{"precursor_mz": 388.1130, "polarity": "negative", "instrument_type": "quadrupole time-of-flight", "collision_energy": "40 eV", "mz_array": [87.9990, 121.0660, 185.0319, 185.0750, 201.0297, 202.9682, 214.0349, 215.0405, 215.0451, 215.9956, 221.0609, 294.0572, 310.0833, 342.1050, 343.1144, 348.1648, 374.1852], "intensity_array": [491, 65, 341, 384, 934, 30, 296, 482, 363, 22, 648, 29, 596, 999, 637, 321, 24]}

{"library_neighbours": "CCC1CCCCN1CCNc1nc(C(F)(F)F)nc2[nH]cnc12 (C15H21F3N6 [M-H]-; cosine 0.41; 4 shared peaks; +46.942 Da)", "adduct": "[M+HCOO]-", "formula": "C15H16F3N3O3", "fragments": "342.1050 C15H15F3N3O3-, 185.0319 C8H4F3N2-", "neutral_losses": "CH2O2 (formic acid from the adduct) to 342.1050", "smiles": "COC1CC(CO)N(C(=O)c2ccc3nc(C(F)(F)F)cn3c2)C1"}
